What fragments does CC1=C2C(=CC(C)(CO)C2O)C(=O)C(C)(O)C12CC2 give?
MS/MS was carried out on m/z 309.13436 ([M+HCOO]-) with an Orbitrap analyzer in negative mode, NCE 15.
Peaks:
44.99767	100
215.10762	2
233.11839	12
309.13510	7
